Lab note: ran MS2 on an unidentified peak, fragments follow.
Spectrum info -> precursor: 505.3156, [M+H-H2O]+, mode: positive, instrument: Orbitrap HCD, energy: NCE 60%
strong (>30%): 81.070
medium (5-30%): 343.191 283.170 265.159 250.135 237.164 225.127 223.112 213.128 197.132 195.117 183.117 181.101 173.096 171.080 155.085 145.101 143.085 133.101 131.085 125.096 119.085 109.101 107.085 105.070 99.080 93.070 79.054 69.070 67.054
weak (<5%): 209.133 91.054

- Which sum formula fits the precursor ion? C29H45O7+
- Neutral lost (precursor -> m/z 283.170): C10H22O5
- Which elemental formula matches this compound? C29H46O8
- Compound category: Lipids and lipid-like molecules / Steroids and steroid derivatives
- Exam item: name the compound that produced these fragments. 2-O-Acetyl-20-hydroxyecdysone
- Proposed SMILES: C(CC(O)C(C)(O)C1CCC2(O)C3=CC(=O)C4CC(O)C(OC(C)=O)CC4(C)C3CCC12C)C(C)(C)O
